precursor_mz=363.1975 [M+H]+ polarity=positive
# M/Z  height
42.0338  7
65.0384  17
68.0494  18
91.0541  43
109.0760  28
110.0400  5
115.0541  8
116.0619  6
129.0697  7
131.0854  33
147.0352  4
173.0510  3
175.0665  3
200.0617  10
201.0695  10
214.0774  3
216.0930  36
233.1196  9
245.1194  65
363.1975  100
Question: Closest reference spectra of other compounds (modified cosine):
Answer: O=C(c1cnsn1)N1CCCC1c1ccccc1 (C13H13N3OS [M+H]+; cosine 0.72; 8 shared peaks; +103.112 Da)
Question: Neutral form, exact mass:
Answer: 362.1907
Question: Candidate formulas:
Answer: C22H23FN4 (-1.2 ppm), C21H27FO4 (+2.4 ppm), C19H32F2S2 (-3.1 ppm), C9H22F4N10O (-3.3 ppm), C19H24F2N4O (-4.4 ppm); 25 CHNOPSFCl formulas within 5 ppm
Question: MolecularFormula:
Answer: C22H23FN4
Question: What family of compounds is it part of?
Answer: Organoheterocyclic compounds > Tetrahydroisoquinolines
Question: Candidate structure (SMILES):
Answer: Cc1nc(Nc2ccc(F)cc2)nc(N2CCc3ccccc3C2C)c1C
Question: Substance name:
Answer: Revaprazan
Question: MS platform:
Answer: Orbitrap ID-X, MSn scans merged into one pseudo-MS2
Question: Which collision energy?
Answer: merged NCE 20/40/60
